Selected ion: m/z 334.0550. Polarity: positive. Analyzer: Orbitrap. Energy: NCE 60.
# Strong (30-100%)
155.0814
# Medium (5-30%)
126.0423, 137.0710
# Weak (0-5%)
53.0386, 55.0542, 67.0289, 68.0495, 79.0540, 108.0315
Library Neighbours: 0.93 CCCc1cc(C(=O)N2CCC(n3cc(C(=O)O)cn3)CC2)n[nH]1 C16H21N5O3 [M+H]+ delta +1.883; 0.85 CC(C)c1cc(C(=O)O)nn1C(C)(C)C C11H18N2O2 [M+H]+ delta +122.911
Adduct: [M+H-H2O]+
Formula: C15H18BrN3O2
Fragments: 137.0710 C7H9N2O+, 67.0289 C3H3N2+
Groups: amide, alcohol, benzene ring, pyrazole, aryl bromide
Smiles: CCCc1cc(C(=O)NCC(O)c2cccc(Br)c2)n[nH]1
